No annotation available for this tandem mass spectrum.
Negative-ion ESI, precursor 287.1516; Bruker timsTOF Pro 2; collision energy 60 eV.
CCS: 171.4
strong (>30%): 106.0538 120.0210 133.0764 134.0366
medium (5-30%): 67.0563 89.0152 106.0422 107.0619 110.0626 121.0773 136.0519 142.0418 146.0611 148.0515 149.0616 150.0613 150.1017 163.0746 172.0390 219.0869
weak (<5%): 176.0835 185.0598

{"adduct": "[M-H]-", "precursor_ion": "C15H19N4O2-", "fragments": "134.0366 C6H4N3O-, 133.0764 C8H9N2-, 121.0773 C7H9N2-, 120.0210 C5H2N3O-, 110.0626 C6H8NO-, 106.0538 C6H6N2-, 106.0422 C5H4N3-, 67.0563 C5H7-", "formula": "C15H20N4O2", "rdbe": "8", "groups": "amide; piperidine; pyrazole; alkyne", "smiles": "CC(C)C#CC(=O)N1CCCCC1c1[nH]ncc1C(N)=O"}
